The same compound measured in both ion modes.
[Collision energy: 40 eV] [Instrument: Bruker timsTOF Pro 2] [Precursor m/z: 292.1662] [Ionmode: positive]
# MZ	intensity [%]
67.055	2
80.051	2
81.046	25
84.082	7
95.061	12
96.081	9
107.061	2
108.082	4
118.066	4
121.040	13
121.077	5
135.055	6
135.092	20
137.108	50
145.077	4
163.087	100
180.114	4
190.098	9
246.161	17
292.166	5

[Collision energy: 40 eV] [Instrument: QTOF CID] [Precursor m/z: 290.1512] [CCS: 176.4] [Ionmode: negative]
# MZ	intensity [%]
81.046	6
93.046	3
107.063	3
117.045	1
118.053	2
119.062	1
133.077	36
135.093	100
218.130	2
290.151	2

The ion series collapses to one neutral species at 291.1589 from 292.1662 as [M+H]+; 291.1585 from 290.1512 as [M-H]-.
1. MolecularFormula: C15H21N3O3
2. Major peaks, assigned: from the [M-H]- precursor, 135.093 C8H11N2-; 133.077 C8H9N2-; 93.046 C5H5N2-; 81.046 C4H5N2-
3. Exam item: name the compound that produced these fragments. 3-cyclopropyl-2-({5-methyl-4H,5H,6H,7H-pyrazolo[1,5-a]pyridin-3-yl}formamido)propanoic acid
4. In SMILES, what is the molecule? CC1CCn2ncc(C(=O)NC(CC3CC3)C(=O)O)c2C1
